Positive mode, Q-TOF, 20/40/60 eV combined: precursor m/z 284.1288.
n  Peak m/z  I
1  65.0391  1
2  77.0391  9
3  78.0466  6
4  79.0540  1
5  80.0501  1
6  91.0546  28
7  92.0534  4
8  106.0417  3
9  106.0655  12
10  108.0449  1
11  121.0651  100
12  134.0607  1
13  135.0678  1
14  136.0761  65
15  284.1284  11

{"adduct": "[M+H]+", "formula": "C17H17NO3", "smiles": "COc1cccc(CC(=O)N2CCOc3ccccc32)c1", "name": "1-(3,4-dihydro-2H-1,4-benzoxazin-4-yl)-2-(3-methoxyphenyl)ethan-1-one"}
